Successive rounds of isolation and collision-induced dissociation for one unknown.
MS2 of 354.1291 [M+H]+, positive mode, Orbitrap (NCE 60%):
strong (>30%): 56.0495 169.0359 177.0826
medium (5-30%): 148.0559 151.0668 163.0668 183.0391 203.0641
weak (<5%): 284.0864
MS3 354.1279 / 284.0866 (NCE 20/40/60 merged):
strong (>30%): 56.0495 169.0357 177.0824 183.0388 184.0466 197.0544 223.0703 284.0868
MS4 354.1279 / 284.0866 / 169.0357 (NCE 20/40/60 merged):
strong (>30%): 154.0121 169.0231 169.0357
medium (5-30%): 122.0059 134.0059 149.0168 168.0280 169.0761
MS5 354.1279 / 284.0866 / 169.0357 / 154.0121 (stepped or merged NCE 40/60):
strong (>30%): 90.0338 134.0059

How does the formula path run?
C16H21FN3O3S+, minus C4H6O gives C12H15FN3O2S+, minus C4H7N2O2 gives C8H8FNS+, minus CH3 gives C7H5FNS+
Neutral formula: C16H20FN3O3S
Based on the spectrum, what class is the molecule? Organoheterocyclic compounds > Thiazinanes > Thiomorpholines
Proper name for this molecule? Sutezolid
Best-matching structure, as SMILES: CC(=O)NCC1CN(c2ccc(N3CCSCC3)c(F)c2)C(=O)O1
